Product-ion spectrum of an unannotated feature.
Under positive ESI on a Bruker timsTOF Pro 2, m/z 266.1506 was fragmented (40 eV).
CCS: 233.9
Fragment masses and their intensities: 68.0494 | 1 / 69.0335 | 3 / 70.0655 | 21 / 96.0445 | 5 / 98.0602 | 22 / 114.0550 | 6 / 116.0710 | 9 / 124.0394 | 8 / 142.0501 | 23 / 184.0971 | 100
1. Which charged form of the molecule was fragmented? [M+H]+
2. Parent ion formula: C13H20N3O3+
3. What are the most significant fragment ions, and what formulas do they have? 184.0971 C9H14NO3+, 142.0501 C6H8NO3+, 124.0394 C6H6NO2+, 116.0710 C5H10NO2+, 114.0550 C5H8NO2+, 98.0602 C5H8NO+, 96.0445 C5H6NO+, 70.0655 C4H8N+
4. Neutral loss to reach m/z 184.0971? C4H6N2
5. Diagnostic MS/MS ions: 70.0655 = pyrrolinium (proline/pyrrolidine immonium)
6. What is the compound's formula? C13H19N3O3
7. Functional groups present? carboxylic acid, amide, pyrrolidine, imidazole
8. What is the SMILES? Cc1nccn1CCCC(=O)N1CCC(C(=O)O)C1
